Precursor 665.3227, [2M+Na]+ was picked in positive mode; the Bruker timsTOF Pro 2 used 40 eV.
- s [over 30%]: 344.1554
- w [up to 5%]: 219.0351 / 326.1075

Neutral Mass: 321.1664
Formula: C14H22F3N3O2
Rdbe: 4
